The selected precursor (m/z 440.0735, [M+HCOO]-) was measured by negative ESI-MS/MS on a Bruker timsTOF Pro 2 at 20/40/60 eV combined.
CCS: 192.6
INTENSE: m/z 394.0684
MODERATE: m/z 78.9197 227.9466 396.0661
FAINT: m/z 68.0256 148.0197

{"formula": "C16H19BrFN5O", "neutral_losses": "CH2O2 (formic acid from the adduct) to 394.0684", "smiles": "O=C(NCc1cc(F)ccc1Br)N1CCCC(Cn2ccnn2)C1"}
